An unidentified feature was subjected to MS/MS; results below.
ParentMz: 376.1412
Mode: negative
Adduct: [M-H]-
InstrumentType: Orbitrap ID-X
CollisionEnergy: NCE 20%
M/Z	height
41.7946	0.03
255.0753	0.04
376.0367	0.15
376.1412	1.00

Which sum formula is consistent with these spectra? C20H19N5O3. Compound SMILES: O=c1c2c(Nc3ccccc3)[nH]nc2n(Cc2ccc(OC)cc2)c(=O)n1C.
